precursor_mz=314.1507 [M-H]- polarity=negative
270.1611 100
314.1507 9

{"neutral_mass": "315.1583", "formula": "C17H21N3O3", "fragments": "270.1611 C16H20N3O-", "rdbe": "9", "smiles": "CN(Cc1nc(C(=O)O)co1)C1CCCN(c2ccccc2)C1", "instrument": "Bruker timsTOF Pro 2", "collision_energy": "20/40/60 eV combined", "ccs": "205.1"}
